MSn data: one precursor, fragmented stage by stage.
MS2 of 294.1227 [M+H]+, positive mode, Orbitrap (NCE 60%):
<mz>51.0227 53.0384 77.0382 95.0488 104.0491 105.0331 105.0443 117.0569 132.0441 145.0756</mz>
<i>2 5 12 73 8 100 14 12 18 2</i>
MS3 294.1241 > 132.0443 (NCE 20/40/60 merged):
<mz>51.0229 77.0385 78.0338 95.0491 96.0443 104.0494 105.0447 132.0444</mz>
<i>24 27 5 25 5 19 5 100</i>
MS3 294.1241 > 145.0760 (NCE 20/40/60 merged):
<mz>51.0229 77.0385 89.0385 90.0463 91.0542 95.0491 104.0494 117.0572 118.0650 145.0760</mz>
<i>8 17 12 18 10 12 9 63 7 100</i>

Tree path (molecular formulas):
C17H16N3O2+ -(C9H10N2O)-> C8H6NO+
C17H16N3O2+ -(C8H7NO2)-> C9H9N2+
1. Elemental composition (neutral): C17H15N3O2
2. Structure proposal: Cc1noc(C(NC(=O)c2ccccc2)c2ccccc2)n1
